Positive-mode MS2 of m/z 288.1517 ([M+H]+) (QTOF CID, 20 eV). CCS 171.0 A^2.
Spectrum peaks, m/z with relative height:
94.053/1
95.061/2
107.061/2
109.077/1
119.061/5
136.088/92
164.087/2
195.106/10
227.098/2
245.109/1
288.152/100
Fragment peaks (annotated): 195.106 C11H14FNO+, 119.061 C7H7N2+. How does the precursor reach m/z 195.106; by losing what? C5H5N2. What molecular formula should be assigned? C16H18FN3O. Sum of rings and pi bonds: 9. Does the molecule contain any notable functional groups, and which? tertiary amine, benzene ring, morpholine, pyrimidine, aryl fluoride. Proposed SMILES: Cc1cc(C2CN(Cc3ncccn3)CCO2)ccc1F. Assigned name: 2-(4-fluoro-3-methylphenyl)-4-[(pyrimidin-2-yl)methyl]morpholine.
